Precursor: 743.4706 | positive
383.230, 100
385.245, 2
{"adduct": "[2M+Na]+", "formula": "C21H32N2O3", "precursor_ion": "C42H64N4NaO6+", "instrument": "Bruker timsTOF Pro 2", "collision_energy": "20 eV", "ccs": "279.8"}
